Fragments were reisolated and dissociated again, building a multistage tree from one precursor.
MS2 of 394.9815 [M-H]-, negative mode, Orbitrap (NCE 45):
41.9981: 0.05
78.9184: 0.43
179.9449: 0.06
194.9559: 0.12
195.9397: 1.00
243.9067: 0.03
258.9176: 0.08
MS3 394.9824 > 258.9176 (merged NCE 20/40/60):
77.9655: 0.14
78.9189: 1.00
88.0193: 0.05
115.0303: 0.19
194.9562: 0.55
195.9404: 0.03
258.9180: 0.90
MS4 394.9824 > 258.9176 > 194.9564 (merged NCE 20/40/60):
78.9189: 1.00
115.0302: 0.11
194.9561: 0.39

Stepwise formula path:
C14H12BrN4O3S- -(C7H8N2O)-> C7H4BrN2O2S-
Proposed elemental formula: C14H13BrN4O3S. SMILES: Cc1c(CC(=O)NS(=O)(=O)c2cc(Br)cc(C#N)c2)cnn1C.
